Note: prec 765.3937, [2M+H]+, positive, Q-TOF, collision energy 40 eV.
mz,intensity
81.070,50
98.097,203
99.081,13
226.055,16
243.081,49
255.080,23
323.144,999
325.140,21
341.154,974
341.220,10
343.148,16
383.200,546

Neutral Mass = 382.1926
Formula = C19H30N2O4S
Fragments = 98.097 C6H12N+, 81.070 C6H9+
Groups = amide, sulfonamide, benzene ring
Smiles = CNS(=O)(=O)c1ccc(CCC(=O)NC2CC(OC(C)C)C2(C)C)cc1
